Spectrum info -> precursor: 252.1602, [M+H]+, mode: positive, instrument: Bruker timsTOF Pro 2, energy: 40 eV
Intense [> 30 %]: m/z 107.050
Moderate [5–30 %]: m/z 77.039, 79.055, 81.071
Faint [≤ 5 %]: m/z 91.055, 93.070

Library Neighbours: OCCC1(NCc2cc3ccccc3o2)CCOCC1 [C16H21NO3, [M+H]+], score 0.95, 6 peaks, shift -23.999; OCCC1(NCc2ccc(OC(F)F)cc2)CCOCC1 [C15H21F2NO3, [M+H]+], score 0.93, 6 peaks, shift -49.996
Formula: C14H21NO3
Diagnostic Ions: 107.050 = hydroxybenzyl; 91.055 = benzyl/tropylium; 77.039 = phenyl
Groups: phenol, alcohol, secondary amine, benzene ring
Name: 4-({[4-(2-hydroxyethyl)oxan-4-yl]amino}methyl)phenol
Smiles: OCCC1(NCc2ccc(O)cc2)CCOCC1
